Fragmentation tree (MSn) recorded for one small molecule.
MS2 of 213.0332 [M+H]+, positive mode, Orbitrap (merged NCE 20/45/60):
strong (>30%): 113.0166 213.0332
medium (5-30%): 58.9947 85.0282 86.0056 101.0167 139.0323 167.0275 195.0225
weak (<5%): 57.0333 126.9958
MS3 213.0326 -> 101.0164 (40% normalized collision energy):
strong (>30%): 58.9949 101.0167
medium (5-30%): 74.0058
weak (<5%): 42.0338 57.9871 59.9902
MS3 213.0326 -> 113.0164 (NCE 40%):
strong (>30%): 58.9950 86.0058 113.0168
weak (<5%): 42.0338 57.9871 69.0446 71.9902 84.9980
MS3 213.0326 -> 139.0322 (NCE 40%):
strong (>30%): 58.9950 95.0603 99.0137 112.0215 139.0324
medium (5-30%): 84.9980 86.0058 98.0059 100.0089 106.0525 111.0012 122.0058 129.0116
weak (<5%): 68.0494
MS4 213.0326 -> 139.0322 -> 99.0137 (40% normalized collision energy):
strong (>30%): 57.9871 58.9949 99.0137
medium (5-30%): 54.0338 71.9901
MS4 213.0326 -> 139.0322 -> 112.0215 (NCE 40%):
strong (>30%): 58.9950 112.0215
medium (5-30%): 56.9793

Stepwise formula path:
C8H9N2O3S+ -(C5H4O3)-> C3H5N2S+
C8H9N2O3S+ -(C4H4O3)-> C4H5N2S+
C8H9N2O3S+ -(C2H2O3)-> C6H7N2S+ -(C2H2N)-> C4H5NS+
C8H9N2O3S+ -(C2H2O3)-> C6H7N2S+ -(CHN)-> C5H6NS+
formula: C8H8N2O3S
smiles: O=C(O)C1CC(=O)N(c2nccs2)C1
